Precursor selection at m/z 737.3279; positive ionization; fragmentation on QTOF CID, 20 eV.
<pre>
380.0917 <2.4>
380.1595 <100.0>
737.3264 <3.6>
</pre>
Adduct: [2M+Na]+
Formula: C19H23N3O4
